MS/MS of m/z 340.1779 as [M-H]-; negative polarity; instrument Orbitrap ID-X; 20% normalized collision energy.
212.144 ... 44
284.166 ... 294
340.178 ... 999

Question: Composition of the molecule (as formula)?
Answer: C18H23N5O2
Question: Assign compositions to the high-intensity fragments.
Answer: 212.144 C15H18N-
Question: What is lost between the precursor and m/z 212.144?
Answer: C3H4N4O2
Question: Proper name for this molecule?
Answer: ethyl 7-(4-tert-butylphenyl)-5-methyl-4,7-dihydrotetraazolo[1,5-a]pyrimidine-6-carboxylate
Question: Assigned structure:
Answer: n1nnn2c1NC(C)=C(C(=O)OCC)C2c1ccc(C(C)(C)C)cc1
